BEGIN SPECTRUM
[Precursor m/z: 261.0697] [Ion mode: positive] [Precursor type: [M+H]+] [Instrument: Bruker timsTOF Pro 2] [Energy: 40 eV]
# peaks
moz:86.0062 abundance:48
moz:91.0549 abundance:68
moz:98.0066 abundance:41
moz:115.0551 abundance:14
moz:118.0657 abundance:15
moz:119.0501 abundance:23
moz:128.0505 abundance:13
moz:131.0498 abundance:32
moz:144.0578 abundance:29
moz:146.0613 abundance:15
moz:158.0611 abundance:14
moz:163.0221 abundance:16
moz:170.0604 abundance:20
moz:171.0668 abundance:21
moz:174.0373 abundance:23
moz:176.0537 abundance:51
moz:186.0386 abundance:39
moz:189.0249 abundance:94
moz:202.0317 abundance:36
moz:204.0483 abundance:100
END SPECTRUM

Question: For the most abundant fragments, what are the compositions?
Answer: 204.0483 C11H10NOS+; 176.0537 C10H10NS+; 91.0549 C7H7+
Question: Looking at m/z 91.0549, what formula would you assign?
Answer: C7H7+
Question: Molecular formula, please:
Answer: C13H12N2O2S
Question: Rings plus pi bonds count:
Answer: 9
Question: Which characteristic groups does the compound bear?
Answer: amide; phenol; benzene ring; thiazole
Question: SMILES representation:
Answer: CNC(=O)c1cnc(C=Cc2cccc(O)c2)s1
